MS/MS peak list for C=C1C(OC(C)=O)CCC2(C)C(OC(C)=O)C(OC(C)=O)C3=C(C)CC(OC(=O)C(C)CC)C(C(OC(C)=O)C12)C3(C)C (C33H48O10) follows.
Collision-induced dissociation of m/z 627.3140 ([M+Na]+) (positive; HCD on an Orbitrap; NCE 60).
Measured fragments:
MID-SIZE PEAKS, 5-30%: 79.0541 [C6H7+] 117.0696 [C9H9+] 145.1012 [C11H13+] 169.1011 | BIG PEAKS, above 30% of base peak: 91.0540 [C7H7+] 93.0697 [C7H9+] 95.0490 [C6H7O+] 105.0696 [C8H9+] 107.0853 [C8H11+] 119.0855 [C9H11+] 131.0854 [C10H11+] 133.1010 [C10H13+] 143.0856 155.0853 157.1009 192.0932 193.1012 206.1089 207.1167 233.1321
